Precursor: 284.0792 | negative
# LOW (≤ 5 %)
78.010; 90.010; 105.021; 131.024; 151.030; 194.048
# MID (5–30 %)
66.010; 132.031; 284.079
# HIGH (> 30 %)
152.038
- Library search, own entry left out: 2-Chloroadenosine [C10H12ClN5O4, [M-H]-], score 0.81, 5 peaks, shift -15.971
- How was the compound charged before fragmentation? [M-H]-
- Enter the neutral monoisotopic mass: 285.0873
- Neutral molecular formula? C10H12FN5O4
- Major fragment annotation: 152.038 C5H3FN5-; 132.031 C5H2N5-
- What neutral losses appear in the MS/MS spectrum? C5H8O4 (an anhydropentose) to 152.038
- Give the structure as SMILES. Nc1nc(F)nc2c1ncn2C1OC(CO)C(O)C1O
- What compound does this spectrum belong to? Fludarabine
- MS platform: Orbitrap ID-X, MSn scans merged into one pseudo-MS2
- CE: stepped or merged NCE 20/30/40/60
